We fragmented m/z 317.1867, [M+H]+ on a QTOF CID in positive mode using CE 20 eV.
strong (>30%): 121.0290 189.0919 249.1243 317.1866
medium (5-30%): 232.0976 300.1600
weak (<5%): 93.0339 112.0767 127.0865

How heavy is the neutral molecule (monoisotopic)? 316.1787
What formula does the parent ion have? C18H25N2O3+
Propose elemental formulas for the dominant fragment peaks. 300.1600 C18H22NO3+, 249.1243 C13H17N2O3+, 232.0976 C13H14NO3+, 189.0919 C12H13O2+, 121.0290 C7H5O2+
Fragment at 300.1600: C18H22NO3+
What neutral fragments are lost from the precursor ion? H3N (ammonia) to 300.1600; C5H8 (isoprene (C5H8)) to 249.1243
Neutral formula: C18H24N2O3
Count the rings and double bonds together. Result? 8
Does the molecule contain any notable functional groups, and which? amide; benzene ring; pyrrolidine; prenyl
SMILES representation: CC(C)=CCOc1cccc(C(=O)N2CC(C)C(C(N)=O)C2)c1
